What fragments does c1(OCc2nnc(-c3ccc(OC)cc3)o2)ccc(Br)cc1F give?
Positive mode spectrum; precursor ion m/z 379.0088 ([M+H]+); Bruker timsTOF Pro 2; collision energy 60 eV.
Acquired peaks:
large: m/z 135.0447
medium: m/z 77.0388 [C6H5+],107.0496 [C7H7O+],133.0652
small: m/z 92.0259 [C6H4O+],133.0404
Collision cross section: 180.8
